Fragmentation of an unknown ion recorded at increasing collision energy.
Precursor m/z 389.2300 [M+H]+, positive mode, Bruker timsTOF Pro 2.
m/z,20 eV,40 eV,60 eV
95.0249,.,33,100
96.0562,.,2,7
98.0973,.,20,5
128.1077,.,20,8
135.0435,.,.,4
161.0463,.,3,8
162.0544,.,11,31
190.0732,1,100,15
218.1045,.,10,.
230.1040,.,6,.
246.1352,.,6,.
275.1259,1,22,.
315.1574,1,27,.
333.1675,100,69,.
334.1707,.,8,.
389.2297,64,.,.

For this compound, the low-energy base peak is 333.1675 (C15H21N6O3+) and the high-energy base peak is 95.0249 (C4H3N2O+).
Give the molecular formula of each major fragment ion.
333.1675 C15H21N6O3+, 315.1574 C15H19N6O2+, 275.1259 C12H15N6O2+, 218.1045 C10H12N5O+, 190.0732 C8H8N5O+, 128.1077 C7H14NO+, 98.0973 C6H12N+, 95.0249 C4H3N2O+
Elemental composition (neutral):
C19H28N6O3
SMILES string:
CC1CN(C(=O)Cn2cc(NC(=O)c3cnn(C(C)(C)C)c3)cn2)CC(C)O1
